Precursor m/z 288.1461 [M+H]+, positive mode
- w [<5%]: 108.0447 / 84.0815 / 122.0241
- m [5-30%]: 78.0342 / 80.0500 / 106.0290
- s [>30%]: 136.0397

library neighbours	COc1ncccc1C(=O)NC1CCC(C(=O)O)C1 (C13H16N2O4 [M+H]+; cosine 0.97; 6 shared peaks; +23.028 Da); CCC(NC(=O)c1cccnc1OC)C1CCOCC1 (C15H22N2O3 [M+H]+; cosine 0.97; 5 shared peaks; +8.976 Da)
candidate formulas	C14H17N5O2 (+2.1 ppm), C14H25NOS2 (+3.7 ppm), C13H22ClN3O2 (-4.3 ppm), C10H23ClFN3O3 (-8.3 ppm); 19 CHNOPSFCl formulas within 10 ppm
formula	C14H17N5O2
fragments	136.0397 C7H6NO2+, 80.0500 C5H6N+, 78.0342 C5H4N+
smiles	c1nc(C2CCCCN2C(=O)c2cccnc2OC)n[nH]1
instrument	Bruker timsTOF Pro 2
collision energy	40 eV
ccs	163.7
